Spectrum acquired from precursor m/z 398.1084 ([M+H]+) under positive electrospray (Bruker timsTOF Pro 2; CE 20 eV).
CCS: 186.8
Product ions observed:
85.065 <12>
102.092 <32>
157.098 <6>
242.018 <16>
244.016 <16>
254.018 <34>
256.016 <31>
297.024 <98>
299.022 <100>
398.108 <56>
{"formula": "C17H24BrN3O3", "smiles": "COC1(C)CC1NC(=O)NCc1ccc(Br)cc1N1CCOCC1"}
